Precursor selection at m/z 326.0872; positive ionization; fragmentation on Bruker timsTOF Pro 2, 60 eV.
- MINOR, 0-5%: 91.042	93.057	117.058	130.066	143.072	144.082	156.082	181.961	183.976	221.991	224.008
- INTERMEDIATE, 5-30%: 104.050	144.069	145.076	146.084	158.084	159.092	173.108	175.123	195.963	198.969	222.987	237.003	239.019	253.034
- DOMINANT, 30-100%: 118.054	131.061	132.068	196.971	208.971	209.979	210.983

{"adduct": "[M+H]+", "formula": "C14H20BrN3O", "smiles": "NCCNCC(=O)NCC1(c2ccccc2Br)CC1", "name": "2-[(2-aminoethyl)amino]-N-{[1-(2-bromophenyl)cyclopropyl]methyl}acetamide"}
